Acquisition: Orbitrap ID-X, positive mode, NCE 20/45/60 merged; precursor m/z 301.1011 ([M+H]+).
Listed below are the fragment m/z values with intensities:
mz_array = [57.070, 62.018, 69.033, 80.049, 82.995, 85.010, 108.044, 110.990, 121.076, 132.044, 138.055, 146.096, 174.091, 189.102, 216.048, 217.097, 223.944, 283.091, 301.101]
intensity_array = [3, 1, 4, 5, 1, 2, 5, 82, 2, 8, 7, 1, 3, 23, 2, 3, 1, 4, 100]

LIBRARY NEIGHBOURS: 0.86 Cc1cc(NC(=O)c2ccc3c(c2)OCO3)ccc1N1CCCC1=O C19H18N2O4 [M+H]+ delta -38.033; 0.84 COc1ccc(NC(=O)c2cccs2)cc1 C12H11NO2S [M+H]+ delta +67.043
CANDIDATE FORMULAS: C13H17FN2O3S (-1.9 ppm), C16H16N2O2S (+1.9 ppm), C21H13FO (-4.1 ppm), C15H21ClO2S (-4.2 ppm); 23 CHNOPSFCl formulas within 5 ppm
FORMULA: C16H16N2O2S
PRECURSOR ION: C16H17N2O2S+
SMILES: Cc1cc(NC(=O)c2ccsc2)ccc1N1CCCC1=O
